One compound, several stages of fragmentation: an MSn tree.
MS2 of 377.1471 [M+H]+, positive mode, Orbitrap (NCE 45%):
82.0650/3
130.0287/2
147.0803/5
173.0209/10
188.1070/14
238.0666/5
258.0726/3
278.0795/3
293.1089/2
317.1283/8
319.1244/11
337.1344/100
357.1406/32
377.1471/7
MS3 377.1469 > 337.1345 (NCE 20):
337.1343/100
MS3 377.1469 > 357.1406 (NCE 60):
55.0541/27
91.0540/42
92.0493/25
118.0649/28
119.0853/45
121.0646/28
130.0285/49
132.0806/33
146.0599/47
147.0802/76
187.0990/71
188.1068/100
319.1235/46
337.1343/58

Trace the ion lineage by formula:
C20H20F3N2O2+ -(F2H2)-> C20H18FN2O2+
C20H20F3N2O2+ -(FH)-> C20H19F2N2O2+
{"formula": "C20H19F3N2O2", "smiles": "Cc1cc(NC(=O)c2ccccc2C(F)(F)F)ccc1N1CCCCC1=O"}
